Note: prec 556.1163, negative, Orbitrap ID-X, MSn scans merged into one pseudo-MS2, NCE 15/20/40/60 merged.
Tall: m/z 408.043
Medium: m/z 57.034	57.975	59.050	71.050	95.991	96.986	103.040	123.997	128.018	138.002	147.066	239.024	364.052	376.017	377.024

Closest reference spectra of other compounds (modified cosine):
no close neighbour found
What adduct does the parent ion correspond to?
[M-H]-
Formula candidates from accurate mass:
C21H27N5O9S2 (-2.6 ppm), C37H19NO5 (-4.9 ppm), C19H29ClF5N3O4S2 (+5.0 ppm); 323 CHNOPSFCl formulas within 5 ppm
What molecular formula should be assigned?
C21H27N5O9S2
What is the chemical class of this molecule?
Lactams / Beta lactams
Substructures:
ester; amide; lactam; methoxy; thioether; thiazole
Can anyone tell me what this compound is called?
cefpodoxime proxetil
Inferred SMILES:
C(=O)(OC(C)OC(=O)OC(C)C)C1=C(COC)CSC2C(NC(=O)C(=NOC)c3csc(N)n3)C(=O)N12
